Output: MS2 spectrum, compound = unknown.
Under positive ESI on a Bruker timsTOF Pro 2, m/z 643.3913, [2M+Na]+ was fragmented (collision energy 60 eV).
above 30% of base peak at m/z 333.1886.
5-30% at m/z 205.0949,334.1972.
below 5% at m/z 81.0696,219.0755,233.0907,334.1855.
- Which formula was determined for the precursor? C30H52N8NaO6+
- Which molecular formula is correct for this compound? C15H26N4O3
- Can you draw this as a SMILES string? COCC1CC(OC)CN1C(=O)c1cn(CCC(C)C)nn1
- What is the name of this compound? 4-[(2S,4S)-4-methoxy-2-(methoxymethyl)pyrrolidine-1-carbonyl]-1-(3-methylbutyl)-1H-1,2,3-triazole
